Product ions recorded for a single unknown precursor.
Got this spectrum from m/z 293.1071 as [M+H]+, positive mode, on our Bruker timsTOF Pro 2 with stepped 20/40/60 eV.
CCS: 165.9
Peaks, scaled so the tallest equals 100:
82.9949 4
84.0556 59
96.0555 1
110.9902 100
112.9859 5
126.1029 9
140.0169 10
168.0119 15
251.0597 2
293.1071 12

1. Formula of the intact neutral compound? C13H16N4O2S
2. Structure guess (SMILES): CC(C)n1nccc1NC(=O)CNC(=O)c1cccs1
